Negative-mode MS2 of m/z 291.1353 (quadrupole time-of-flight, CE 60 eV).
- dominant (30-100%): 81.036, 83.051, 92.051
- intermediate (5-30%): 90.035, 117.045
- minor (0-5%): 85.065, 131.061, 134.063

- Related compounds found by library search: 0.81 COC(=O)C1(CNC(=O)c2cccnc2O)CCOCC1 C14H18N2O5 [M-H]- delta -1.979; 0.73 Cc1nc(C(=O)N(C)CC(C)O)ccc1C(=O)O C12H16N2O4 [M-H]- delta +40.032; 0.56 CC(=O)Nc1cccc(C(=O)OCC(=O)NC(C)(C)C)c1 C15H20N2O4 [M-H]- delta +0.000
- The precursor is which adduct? [M-H]-
- Anyone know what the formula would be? C15H20N2O4
- Key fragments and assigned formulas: 92.051 C6H6N-; 83.051 C5H7O-; 81.036 C5H5O-
- Annotated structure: Cc1nc(C(=O)NCCOC2CCCC2)ccc1C(=O)O
- Which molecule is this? 6-{[2-(cyclopentyloxy)ethyl]carbamoyl}-2-methylpyridine-3-carboxylic acid
